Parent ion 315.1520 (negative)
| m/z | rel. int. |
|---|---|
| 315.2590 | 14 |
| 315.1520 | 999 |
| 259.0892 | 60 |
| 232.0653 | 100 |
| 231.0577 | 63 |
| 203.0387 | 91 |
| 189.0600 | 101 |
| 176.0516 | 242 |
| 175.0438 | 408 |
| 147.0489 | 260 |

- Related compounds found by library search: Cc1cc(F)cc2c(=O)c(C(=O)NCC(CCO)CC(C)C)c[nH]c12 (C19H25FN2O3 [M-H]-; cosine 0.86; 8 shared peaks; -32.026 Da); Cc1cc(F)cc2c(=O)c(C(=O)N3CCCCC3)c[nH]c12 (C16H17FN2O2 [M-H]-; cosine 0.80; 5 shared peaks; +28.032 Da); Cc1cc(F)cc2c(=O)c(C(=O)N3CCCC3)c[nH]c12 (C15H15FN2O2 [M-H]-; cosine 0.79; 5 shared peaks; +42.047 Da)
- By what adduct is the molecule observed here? [M-H]-
- Monoisotopic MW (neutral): 316.1587
- What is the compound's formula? C18H21FN2O2
- Label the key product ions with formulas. 232.0653 C12H9FN2O2-, 203.0387 C11H6FNO2-, 176.0516 C10H7FNO-, 175.0438 C10H6FNO-, 147.0489 C9H6FN-
- Substructures: amide, benzene ring, pyridine, aryl fluoride
- Elucidated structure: Cc1cc(F)cc2c(=O)c(C(=O)N3CC(C)(C)C3(C)C)c[nH]c12
- Which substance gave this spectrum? 6-fluoro-8-methyl-3-(2,2,3,3-tetramethylazetidine-1-carbonyl)-1,4-dihydroquinolin-4-one
- Instrument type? Bruker timsTOF Pro 2
- Collision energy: stepped 20/40/60 eV
- Collision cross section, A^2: 178.9
